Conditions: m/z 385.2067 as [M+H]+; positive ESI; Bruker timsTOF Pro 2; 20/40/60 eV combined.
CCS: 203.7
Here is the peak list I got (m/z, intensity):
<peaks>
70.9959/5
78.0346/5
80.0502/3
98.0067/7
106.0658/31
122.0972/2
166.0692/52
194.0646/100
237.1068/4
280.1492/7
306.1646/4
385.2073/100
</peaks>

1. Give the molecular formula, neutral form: C21H28N4OS
2. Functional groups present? amide, tertiary amine, pyridine, piperazine, thiazole
3. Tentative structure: Cc1nc(C2CCCC2)sc1C(=O)N1CCN(C(C)c2ccccn2)CC1
